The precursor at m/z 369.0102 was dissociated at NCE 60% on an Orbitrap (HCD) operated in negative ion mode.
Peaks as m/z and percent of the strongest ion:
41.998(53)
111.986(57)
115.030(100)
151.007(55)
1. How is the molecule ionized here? [M+Cl]-
2. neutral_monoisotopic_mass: 334.0404
3. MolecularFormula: C13H11ClN6OS
4. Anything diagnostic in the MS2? 41.998 = cyanate
5. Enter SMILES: Cc1ncc(CNC(=O)c2ccc(-n3cnnn3)cc2Cl)s1
